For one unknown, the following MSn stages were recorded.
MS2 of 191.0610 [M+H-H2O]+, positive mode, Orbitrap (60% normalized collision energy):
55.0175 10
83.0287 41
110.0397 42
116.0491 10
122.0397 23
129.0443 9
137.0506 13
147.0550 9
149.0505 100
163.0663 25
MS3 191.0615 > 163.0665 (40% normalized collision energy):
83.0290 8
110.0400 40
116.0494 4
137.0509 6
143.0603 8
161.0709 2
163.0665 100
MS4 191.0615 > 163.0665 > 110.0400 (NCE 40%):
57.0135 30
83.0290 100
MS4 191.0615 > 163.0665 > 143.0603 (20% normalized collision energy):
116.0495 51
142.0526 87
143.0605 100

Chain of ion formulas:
C10H8FN2O+ -(CO)-> C9H8FN2+ -(C3H3N)-> C6H5FN+
C10H8FN2O+ -(CO)-> C9H8FN2+ -(FH)-> C9H7N2+
1. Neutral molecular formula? C10H9FN2O2
2. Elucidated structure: O=C(O)CCc1nc2c(F)cccc2[nH]1
